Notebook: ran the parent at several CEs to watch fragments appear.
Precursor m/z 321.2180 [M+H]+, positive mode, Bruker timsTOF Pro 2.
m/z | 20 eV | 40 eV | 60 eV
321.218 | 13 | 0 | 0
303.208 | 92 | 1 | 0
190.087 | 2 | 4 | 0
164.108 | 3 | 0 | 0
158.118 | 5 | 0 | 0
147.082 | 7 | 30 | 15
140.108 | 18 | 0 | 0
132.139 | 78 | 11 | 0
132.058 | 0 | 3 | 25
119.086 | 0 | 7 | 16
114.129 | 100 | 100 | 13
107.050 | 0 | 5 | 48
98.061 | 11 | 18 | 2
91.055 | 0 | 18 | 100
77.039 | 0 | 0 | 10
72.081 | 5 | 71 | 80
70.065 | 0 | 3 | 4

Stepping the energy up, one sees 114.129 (C7H16N+) lose its lead to 91.055 (C7H7+).
FRAGMENTS	303.208 C18H27N2O2+, 147.082 C10H11O+, 140.108 C8H14NO+, 132.139 C7H18NO+, 132.058 C9H8O+, 119.086 C9H11+, 114.129 C7H16N+, 107.050 C7H7O+
FORMULA	C18H28N2O3
SMILES	CC(C)N(CC(C)(C)O)C(=O)NCC1CCOc2ccccc21
NAME	1-[(3,4-dihydro-2H-1-benzopyran-4-yl)methyl]-3-(2-hydroxy-2-methylpropyl)-3-(propan-2-yl)urea
